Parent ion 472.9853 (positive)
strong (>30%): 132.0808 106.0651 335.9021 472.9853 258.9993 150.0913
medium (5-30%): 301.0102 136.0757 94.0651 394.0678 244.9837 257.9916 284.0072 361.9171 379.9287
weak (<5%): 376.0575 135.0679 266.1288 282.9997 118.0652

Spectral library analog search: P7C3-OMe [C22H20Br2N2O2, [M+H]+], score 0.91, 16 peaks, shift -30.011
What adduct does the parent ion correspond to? [M+H]+
Which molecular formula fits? C21H18Br2N2O
What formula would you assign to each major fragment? 335.9021 C13H8Br2N+; 132.0808 C9H10N+; 106.0651 C7H8N+
State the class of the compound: Benzene and substituted derivatives / Biphenyls and derivatives
Structure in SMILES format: c1cccc(NCC(O)Cn2c3ccc(Br)cc3c3cc(Br)ccc32)c1
Name: P7C3
MS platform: Orbitrap ID-X
CE: 20% (normalized)
